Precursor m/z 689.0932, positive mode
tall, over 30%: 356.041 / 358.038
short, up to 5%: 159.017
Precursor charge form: [2M+Na]+
Neutral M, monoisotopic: 333.0516
What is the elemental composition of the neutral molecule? C15H12ClN3O4
Which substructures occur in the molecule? amide; methoxy; benzene ring; furan; aryl chloride
Which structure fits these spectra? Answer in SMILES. COc1cc(Cl)ccc1C(=O)NCc1noc(-c2ccco2)n1
Compound: 4-chloro-N-{[5-(furan-2-yl)-1,2,4-oxadiazol-3-yl]methyl}-2-methoxybenzamide
Instrument: Bruker timsTOF Pro 2
Which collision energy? 40 eV
Collision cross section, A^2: 241.9
